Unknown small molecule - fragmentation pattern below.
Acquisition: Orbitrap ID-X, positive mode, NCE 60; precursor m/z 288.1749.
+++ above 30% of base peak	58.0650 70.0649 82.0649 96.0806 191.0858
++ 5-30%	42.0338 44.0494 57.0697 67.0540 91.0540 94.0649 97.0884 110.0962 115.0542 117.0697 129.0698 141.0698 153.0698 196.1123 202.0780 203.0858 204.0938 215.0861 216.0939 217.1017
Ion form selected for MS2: [M+H]+
Monoisotopic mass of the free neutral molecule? 287.1674
Determine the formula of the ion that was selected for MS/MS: C21H22N+
What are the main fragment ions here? 215.0861 C17H11+, 191.0858 C15H11+, 96.0806 C6H10N+, 82.0649 C5H8N+, 70.0649 C4H8N+, 67.0540 C5H7+, 58.0650 C3H8N+, 44.0494 C2H6N+
Composition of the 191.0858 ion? C15H11+
Single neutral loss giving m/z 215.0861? C4H11N
Based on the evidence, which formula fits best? C21H21N
Compute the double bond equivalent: 12
Chemical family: Benzenoids > Dibenzocycloheptenes
Can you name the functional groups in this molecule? tertiary amine, benzene ring
Structure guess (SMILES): CN1CCC(=C2c3ccccc3C=Cc3ccccc32)CC1
Compound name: Cyproheptadine
